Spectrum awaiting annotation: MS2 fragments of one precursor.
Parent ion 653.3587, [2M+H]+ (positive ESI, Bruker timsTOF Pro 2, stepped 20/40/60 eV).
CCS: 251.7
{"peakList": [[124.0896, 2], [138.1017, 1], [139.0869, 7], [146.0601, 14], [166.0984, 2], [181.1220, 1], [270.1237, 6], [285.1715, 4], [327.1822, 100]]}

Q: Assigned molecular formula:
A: C18H22N4O2
Q: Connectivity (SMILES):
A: COc1cc(CN2CCCC(c3nnc(C)o3)C2C)ccc1C#N
Q: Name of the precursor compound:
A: 2-methoxy-4-{[(2S,3S)-2-methyl-3-(5-methyl-1,3,4-oxadiazol-2-yl)piperidin-1-yl]methyl}benzonitrile
